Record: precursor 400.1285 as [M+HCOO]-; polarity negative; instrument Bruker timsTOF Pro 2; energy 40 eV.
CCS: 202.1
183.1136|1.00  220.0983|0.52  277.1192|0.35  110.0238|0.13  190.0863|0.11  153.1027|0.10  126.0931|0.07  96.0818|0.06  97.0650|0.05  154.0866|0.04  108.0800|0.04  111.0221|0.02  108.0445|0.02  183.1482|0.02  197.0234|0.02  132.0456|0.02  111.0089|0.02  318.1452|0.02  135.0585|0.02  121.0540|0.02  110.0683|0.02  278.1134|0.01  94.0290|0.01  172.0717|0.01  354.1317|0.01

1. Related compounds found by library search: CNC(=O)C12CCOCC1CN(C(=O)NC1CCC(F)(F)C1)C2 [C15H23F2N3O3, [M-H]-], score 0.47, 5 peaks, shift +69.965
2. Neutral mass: 355.1299
3. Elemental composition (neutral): C16H22ClN3O4
4. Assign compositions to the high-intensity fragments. 277.1192 C14H17N2O4-, 220.0983 C12H14NO3-, 190.0863 C11H12NO2-, 183.1136 C9H15N2O2-, 153.1027 C8H13N2O-, 126.0931 C7H12NO-, 110.0238 C5H4NO2-, 96.0818 C6H10N-
5. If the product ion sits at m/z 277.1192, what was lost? C3H6ClNO2
6. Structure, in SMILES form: CNC(=O)C12CCOCC1CN(C(=O)CCc1c(C)noc1Cl)C2
